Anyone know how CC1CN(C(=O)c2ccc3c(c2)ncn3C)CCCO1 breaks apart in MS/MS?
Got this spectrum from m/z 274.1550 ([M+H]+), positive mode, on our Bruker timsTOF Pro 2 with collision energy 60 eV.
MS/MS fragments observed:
strong (>30%): 132.068 [C8H8N2+] 131.061 [C8H7N2+]
medium (5-30%): 104.050 92.049 [C6H6N+] 159.056 [C9H7N2O+] 188.082 [C10H10N3O+] 116.037 [C7H4N2+]
weak (<5%): 90.034 77.039 [C6H5+] 145.076 117.045 [C7H5N2+]
